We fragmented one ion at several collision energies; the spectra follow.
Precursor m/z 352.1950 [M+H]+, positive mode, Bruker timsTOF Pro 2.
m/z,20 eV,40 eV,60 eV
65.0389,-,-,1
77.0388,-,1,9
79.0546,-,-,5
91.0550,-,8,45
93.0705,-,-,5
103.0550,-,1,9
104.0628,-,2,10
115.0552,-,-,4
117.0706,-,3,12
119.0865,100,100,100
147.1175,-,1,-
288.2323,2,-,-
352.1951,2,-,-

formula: C19H29NO3S
smiles: C1CC(NC(=O)C(C)S(=O)(=O)Cc2cc(C)ccc2C)CCC1C
